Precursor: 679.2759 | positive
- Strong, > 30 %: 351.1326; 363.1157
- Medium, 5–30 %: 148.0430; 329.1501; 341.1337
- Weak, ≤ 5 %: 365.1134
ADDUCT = [2M+Na]+
FORMULA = C18H20N2O4
FRAGMENTS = 351.1326 C18H20N2NaO4+
INSTRUMENT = Bruker timsTOF Pro 2
COLLISION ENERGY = 20/40/60 eV combined
CCS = 247.7
